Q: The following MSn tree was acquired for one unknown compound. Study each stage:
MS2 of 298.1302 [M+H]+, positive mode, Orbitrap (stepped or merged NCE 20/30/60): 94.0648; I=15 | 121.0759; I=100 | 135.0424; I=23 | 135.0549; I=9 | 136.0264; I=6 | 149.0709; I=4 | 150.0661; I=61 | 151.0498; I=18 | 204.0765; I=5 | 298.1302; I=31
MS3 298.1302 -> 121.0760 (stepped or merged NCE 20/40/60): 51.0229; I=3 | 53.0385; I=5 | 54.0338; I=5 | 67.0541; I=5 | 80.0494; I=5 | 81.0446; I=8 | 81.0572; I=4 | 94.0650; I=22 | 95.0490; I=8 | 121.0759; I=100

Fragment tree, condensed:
C15H16N5O2+ -(C8H7N3O2)-> C7H9N2+
{"formula": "C15H15N5O2", "smiles": "COc1ccc(-c2noc(C3CCc4[nH]ncc4C3)n2)cn1"}
